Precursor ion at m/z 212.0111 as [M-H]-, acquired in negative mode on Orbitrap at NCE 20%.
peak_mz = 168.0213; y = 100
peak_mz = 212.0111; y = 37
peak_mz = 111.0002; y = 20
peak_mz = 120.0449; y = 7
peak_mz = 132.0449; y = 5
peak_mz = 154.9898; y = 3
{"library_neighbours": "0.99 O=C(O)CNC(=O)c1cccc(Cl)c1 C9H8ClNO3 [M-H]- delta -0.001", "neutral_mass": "213.0193", "formula": "C9H8ClNO3", "class": "Organic acids and derivatives > Carboxylic acids and derivatives", "smiles": "O=C(O)CNC(=O)c1ccc(Cl)cc1"}
